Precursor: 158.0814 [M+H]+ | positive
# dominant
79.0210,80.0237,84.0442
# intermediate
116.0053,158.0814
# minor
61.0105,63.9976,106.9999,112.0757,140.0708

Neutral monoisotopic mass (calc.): 157.0739
What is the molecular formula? C7H11NO3
Putative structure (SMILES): CC(C(=O)O)C1CCC(=O)N1
Instrument: Orbitrap ID-X
CE: NCE 20%
